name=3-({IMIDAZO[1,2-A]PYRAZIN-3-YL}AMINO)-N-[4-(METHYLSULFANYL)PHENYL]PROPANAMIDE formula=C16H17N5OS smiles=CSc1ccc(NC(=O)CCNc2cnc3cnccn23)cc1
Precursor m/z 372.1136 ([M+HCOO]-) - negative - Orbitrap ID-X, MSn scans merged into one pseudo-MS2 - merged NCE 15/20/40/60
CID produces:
Abundant: [123.015 [C6H5NS-] 138.038 [C7H8NS-] 326.108 [C16H16N5OS-]]
Less abundant: [150.002 [C7H4NOS-] 165.025 [C8H7NOS-] 180.049 [C9H10NOS-]]
